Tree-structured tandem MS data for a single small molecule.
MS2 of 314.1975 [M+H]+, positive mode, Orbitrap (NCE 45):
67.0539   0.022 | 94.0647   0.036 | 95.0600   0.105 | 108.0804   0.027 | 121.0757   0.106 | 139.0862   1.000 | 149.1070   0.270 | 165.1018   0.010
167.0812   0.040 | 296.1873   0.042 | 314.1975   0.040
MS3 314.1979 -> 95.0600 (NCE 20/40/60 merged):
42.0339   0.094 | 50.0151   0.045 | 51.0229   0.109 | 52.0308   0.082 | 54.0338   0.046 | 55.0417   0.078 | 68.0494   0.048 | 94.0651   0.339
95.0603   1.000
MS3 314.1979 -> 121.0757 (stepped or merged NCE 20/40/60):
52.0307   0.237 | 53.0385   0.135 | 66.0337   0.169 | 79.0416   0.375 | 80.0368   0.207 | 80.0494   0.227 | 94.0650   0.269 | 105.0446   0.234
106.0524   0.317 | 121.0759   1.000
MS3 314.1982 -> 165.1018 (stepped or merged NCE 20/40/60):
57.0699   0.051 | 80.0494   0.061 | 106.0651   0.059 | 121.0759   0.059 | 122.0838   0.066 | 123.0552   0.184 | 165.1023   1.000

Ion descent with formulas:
C17H24N5O+ -(C12H17N3O)-> C5H7N2+
C17H24N5O+ -(C10H15N3O)-> C7H9N2+
1. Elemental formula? C17H23N5O
2. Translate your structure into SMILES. CN(C)c1ccnc(C(=O)N2CCCCC2c2ccnn2C)c1
